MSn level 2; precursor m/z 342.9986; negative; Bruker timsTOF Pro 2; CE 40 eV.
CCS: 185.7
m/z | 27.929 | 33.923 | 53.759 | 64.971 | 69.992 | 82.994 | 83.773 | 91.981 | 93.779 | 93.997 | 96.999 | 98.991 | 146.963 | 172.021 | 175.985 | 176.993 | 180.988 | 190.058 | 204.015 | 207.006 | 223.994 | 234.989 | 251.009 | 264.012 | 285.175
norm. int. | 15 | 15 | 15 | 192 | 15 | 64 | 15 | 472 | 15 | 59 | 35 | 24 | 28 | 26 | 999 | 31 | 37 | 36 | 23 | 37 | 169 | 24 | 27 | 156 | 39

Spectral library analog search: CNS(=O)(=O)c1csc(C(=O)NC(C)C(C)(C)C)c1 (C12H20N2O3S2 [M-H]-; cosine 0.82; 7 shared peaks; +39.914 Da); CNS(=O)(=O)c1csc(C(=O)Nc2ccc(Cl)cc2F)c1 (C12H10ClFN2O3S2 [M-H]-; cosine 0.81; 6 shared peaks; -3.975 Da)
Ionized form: [M-H]-
MolecularFormula: C13H13ClN2O3S2
What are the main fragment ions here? 175.985 C5H6NO2S2-, 93.997 CH4NO2S-, 91.981 CH2NO2S-, 64.971 HO2S-
Which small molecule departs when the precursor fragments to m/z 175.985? C8H6ClNO
double_bond_equivalents: 8
In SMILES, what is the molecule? C(=O)(NCc1cccc(Cl)c1)c1cc(S(=O)(=O)NC)cs1
